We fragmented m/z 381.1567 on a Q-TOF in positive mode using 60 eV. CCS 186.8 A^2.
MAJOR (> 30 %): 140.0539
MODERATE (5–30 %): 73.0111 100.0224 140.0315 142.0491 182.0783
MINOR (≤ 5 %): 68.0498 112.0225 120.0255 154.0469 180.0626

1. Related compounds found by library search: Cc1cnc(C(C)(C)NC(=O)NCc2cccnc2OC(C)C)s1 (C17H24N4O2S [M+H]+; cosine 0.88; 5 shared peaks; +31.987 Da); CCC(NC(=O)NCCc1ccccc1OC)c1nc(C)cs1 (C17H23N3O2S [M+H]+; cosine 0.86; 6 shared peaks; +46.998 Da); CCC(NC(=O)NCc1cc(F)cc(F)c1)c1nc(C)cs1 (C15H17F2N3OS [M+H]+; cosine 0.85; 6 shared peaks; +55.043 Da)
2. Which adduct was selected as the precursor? [M+H]+
3. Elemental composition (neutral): C18H22F2N4OS
4. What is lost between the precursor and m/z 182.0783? C8H13N3OS
5. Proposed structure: Cc1csc(C(C)(C)NC(=O)NC2CCN(c3c(F)cccc3F)C2)n1
